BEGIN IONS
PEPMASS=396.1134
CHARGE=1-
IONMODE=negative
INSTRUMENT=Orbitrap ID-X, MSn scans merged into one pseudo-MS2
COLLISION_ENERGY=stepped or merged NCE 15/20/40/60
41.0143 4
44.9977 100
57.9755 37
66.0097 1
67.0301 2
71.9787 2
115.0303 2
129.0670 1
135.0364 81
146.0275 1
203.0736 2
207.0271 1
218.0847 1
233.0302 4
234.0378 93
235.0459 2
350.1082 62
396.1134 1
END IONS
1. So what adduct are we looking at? [M+HCOO]-
2. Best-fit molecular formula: C15H18FN5O2S
3. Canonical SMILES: COCCNC(=O)CSc1nnc2n1CCN2c1ccc(F)cc1
